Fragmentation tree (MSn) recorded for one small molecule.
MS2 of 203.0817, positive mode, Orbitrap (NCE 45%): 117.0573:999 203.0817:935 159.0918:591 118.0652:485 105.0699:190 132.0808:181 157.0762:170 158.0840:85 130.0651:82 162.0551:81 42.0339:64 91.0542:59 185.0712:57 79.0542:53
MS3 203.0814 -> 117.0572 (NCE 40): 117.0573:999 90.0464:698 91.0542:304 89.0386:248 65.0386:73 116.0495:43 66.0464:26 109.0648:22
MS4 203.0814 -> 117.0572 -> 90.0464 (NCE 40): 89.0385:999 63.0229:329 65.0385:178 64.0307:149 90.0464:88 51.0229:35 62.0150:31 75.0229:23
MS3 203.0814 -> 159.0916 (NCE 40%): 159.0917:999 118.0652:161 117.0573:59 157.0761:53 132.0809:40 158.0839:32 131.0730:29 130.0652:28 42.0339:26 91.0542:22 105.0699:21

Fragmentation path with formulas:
C11H11N2O2+ -(CO2)-> C10H11N2+
{"adduct": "[M+H]+", "formula": "C11H10N2O2", "smiles": "Cc1cc(-n2ccnc2)ccc1C(=O)O"}
